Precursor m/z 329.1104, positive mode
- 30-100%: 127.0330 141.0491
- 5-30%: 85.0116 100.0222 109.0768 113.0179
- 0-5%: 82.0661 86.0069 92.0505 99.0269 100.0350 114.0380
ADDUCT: [M+H]+
NEUTRAL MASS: 328.1028
FORMULA: C13H20N4O2S2
NAME: N-(4-ethyl-5-methyl-1,3-thiazol-2-yl)-1-(2-methylpropyl)-1H-imidazole-4-sulfonamide
SMILES: CCc1nc(NS(=O)(=O)c2cn(CC(C)C)cn2)sc1C
INSTRUMENT: Bruker timsTOF Pro 2
COLLISION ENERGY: 60 eV
CCS: 176.6
